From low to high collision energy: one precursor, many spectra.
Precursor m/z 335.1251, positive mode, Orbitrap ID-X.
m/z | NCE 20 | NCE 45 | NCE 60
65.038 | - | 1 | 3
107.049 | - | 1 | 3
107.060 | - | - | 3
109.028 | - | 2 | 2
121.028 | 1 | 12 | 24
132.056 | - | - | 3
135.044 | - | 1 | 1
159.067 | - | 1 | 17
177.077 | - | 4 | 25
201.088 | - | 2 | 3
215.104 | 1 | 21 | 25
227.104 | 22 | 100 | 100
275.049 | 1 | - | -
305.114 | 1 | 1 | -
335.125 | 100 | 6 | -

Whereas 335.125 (C17H15N6O2+) is the most intense fragment under gentle conditions, 227.104 (C11H11N6+) prevails under harsh ones.
Adduct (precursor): [M+H]+
Fragment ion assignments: 227.104 C11H11N6+, 215.104 C10H11N6+, 121.028 C7H5O2+
What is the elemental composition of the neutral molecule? C17H14N6O2
Give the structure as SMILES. Cn1nccc1-c1ccnc2nc(C3COc4ccccc4O3)nn12
